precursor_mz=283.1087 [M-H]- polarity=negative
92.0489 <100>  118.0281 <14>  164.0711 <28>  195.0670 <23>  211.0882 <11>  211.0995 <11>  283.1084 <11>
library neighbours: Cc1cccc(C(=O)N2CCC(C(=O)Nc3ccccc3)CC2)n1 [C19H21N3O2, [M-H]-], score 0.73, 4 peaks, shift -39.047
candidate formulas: C16H16N2O3 (-0.4 ppm), C9H22ClN4O2P (-3.2 ppm), C9H21N2O6P (+7.9 ppm); 33 CHNOPSFCl formulas within 10 ppm
formula: C16H16N2O3
fragments: 211.0882 C13H11N2O-, 195.0670 C13H9NO-, 164.0711 C9H10NO2-, 118.0281 C7H4NO-, 92.0489 C6H6N-
smiles: COCC(=O)Nc1ccc(C(=O)Nc2ccccc2)cc1
instrument: Bruker timsTOF Pro 2
collision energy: 40 eV
ccs: 173.7
